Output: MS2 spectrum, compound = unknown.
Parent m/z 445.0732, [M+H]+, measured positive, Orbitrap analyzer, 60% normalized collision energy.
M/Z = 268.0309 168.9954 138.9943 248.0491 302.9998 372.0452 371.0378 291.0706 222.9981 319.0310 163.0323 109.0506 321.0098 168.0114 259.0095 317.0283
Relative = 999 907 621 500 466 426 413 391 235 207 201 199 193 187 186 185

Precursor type [M+H]+; M(neutral) = 445.0732 - 1.0073 = 444.0659 Da.
Of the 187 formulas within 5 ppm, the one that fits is C20H17ClN4O4S (0.0 ppm, RDBE 14).
Which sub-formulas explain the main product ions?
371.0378 C17H12ClN4O2S+, loss of C3H6O2
291.0706 C16H11N4S+, loss of C4H7ClO4
248.0491 C11H10N3O2S+, loss of C9H8ClNO2
168.0114 C7H6NO2S+, loss of C13H12ClN3O2
Assigned: PROTAC BET-binding moiety 2 / C20H17ClN4O4S / COC(=O)CC1N=C(c2ccc(Cl)cc2)c2c(sc(C(=O)O)c2C)-n2c(C)nnc21
